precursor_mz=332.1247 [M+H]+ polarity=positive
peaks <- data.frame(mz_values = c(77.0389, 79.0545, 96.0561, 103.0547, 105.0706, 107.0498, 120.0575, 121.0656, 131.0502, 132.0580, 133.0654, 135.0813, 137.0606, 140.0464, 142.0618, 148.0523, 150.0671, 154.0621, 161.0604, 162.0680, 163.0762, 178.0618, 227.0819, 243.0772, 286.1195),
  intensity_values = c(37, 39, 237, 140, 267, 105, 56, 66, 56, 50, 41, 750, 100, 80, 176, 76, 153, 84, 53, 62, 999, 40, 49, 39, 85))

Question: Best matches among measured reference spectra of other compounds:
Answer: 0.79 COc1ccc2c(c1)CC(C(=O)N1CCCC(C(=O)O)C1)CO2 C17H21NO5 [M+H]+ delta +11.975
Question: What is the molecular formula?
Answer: C16H17N3O5
Question: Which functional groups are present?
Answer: carboxylic acid; amide; methoxy; benzene ring; pyrazole
Question: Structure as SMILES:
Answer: COc1ccc2c(c1)CC(C(=O)Nc1cnn(CC(=O)O)c1)CO2
Question: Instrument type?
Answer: Bruker timsTOF Pro 2
Question: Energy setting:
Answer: 40 eV
Question: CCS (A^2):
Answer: 184.3
